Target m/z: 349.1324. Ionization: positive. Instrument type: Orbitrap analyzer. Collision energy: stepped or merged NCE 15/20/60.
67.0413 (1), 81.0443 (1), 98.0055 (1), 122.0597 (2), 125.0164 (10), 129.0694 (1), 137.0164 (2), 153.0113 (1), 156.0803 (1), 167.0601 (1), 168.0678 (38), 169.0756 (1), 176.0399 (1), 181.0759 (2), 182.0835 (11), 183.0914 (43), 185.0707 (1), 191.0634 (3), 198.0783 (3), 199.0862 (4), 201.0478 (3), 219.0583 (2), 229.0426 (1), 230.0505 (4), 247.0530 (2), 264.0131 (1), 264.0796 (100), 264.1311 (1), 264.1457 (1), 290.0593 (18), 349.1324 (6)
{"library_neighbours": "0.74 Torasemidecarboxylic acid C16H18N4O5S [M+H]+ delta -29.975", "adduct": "[M+H]+", "formula": "C16H20N4O3S", "fragments": "290.0593 C13H12N3O3S+; 264.0796 C12H14N3O2S+; 230.0505 C12H10N2OS+; 183.0914 C12H11N2+", "class": "Pyridines and derivatives / Pyridinesulfonamides", "smiles": "Cc1cccc(Nc2ccncc2S(=O)(=O)NC(=O)NC(C)C)c1", "name": "Torasemide"}
